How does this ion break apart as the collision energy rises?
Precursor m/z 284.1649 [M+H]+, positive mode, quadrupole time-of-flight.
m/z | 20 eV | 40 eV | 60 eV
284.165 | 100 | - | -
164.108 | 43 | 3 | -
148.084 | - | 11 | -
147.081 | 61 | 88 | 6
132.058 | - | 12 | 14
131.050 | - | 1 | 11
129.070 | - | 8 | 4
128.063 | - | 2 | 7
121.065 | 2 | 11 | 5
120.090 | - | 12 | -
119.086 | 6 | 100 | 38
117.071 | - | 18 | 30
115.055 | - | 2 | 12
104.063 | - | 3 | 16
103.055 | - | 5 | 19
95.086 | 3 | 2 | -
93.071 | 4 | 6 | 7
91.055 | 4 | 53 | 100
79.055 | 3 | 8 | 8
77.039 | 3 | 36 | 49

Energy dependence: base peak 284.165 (C18H22NO2+) at low CE -> 91.055 (C7H7+) at high CE.
{"fragments": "164.108 C10H14NO+, 147.081 C10H11O+, 132.058 C9H8O+, 131.050 C9H7O+, 121.065 C8H9O+, 119.086 C9H11+, 117.071 C9H9+, 115.055 C9H7+", "formula": "C18H21NO2", "smiles": "COc1ccc(CNC2CCCc3ccccc32)cc1O", "name": "2-methoxy-5-{[(1,2,3,4-tetrahydronaphthalen-1-yl)amino]methyl}phenol"}
